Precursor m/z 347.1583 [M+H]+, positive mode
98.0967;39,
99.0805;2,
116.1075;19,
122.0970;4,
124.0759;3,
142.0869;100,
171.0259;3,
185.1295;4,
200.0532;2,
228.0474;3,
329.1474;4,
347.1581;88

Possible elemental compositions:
C11H19FN8O4 (-0.9 ppm), C19H23FN2OS (-1.4 ppm), C16H21F3N2O3 (+1.7 ppm), C14H29F2O3PS (-9.5 ppm); 65 CHNOPSFCl formulas within 10 ppm
Chemical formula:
C16H21F3N2O3
Which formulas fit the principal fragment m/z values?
142.0869 C7H12NO2+; 116.1075 C6H14NO+; 98.0967 C6H12N+
Substructures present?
alcohol, urea, benzene ring, pyrrolidine, trifluoromethyl
Structure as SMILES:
C1CC(C(C)O)CN1C(=O)NCCOc1cccc(C(F)(F)F)c1
Compound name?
3-(1-hydroxyethyl)-N-{2-[3-(trifluoromethyl)phenoxy]ethyl}pyrrolidine-1-carboxamide
Instrument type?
Bruker timsTOF Pro 2
Collision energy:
20 eV
Collision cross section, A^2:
182.2
